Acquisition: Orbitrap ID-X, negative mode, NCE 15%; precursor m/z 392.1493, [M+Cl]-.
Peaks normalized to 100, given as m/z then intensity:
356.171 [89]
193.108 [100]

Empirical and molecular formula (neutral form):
C18H23N5O3
Putative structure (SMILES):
COc1ccc(NC(=O)Nc2cnc(OC)nc2N2CCCC2)c(C)c1
